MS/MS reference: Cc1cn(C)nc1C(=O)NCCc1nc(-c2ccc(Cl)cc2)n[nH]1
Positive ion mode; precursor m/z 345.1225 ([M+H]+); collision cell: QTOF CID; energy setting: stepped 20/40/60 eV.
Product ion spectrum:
123.0557 (1.000) = C6H7N2O+
138.0108 (0.027)
206.0484 (0.332) = C10H9ClN3+
327.1118 (0.135) = C16H16ClN6+
345.1226 (0.333) = C16H18ClN6O+
Collision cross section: 182.7
